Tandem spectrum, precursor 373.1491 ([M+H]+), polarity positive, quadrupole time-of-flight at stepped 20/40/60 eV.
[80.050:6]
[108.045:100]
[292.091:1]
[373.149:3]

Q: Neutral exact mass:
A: 372.1409
Q: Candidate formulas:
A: C11H17FN10O4 (0.0 ppm), C16H19F3N4O3 (+2.4 ppm), C11H26ClN6O4P (-6.3 ppm); 99 CHNOPSFCl formulas within 10 ppm
Q: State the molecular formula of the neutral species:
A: C16H19F3N4O3
Q: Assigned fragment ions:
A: 108.045 C6H6NO+
Q: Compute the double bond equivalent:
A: 8
Q: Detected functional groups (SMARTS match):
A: amide, methoxy, piperidine, trifluoromethyl
Q: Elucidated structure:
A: COC1(c2nc(CC(F)(F)F)no2)CCN(C(=O)c2cccn2C)CC1
Q: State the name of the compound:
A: 4-methoxy-1-(1-methyl-1H-pyrrole-2-carbonyl)-4-[3-(2,2,2-trifluoroethyl)-1,2,4-oxadiazol-5-yl]piperidine
